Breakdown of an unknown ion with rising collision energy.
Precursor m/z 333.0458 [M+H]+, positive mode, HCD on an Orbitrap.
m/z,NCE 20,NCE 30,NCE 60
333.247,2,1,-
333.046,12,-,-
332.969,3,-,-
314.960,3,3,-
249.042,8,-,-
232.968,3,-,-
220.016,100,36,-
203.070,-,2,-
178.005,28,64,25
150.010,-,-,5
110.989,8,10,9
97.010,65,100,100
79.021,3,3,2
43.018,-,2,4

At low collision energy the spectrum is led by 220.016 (C11H7ClNO2+); at high energy, 97.010 (C5H5S+) takes over.
Write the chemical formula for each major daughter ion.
220.016 C11H7ClNO2+, 178.005 C9H5ClNO+, 97.010 C5H5S+
What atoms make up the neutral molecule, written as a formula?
C16H13ClN2O2S
SMILES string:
Cc1onc(-c2ccccc2Cl)c1C(=O)NCc1ccsc1
